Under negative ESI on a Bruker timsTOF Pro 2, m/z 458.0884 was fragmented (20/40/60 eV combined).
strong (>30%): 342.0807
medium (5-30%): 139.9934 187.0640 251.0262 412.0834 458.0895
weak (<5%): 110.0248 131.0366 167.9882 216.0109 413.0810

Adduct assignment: [M+HCOO]-
Formulas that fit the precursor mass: C15H23ClF2N3O2PS (-0.8 ppm), C19H18F3NO4S (-1.6 ppm), C14H16ClF4N5O3 (+5.9 ppm), C14H25Cl2N5OS2 (+5.9 ppm), C13H20ClF4NO7 (+9.1 ppm); 217 CHNOPSFCl formulas within 10 ppm
Determine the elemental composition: C19H18F3NO4S
Detected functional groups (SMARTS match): amide; sulfone; alcohol; benzene ring; pyrrolidine; trifluoromethyl
Deduced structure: O=C(c1cccc(S(=O)(=O)Cc2ccccc2)c1)N1CCC(O)(C(F)(F)F)C1
